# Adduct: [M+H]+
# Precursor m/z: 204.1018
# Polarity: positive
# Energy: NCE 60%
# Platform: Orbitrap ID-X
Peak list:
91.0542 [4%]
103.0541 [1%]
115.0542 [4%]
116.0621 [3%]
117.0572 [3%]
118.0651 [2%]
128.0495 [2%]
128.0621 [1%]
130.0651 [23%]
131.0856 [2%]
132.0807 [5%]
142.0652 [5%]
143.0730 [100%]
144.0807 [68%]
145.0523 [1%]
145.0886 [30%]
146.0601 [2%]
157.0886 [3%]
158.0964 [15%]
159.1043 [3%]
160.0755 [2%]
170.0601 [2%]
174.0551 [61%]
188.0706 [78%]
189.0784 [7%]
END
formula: C12H13NO2
smiles: CC1=Nc2cccc(C(=O)O)c2C1(C)C
